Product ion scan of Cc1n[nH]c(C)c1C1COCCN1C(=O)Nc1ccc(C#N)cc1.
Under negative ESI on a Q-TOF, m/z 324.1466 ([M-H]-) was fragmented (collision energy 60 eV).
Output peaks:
90.0347:2[C6H4N-] 95.0615:28[C5H7N2-] 115.0296:2[C7H3N2-] 117.0460:87[C7H5N2-] 119.0625:4[C7H7N2-] 120.0569:100[C6H6N3-] 150.1030:7[C8H12N3-]
